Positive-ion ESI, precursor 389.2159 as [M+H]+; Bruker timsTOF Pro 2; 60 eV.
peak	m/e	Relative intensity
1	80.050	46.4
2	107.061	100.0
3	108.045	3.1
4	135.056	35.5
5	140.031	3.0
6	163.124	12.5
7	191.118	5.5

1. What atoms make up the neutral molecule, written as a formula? C21H26F2N4O
2. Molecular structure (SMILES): CC(C)Cn1ncc(C(=O)NC2CCN(c3ccc(F)cc3F)C2)c1C1CC1
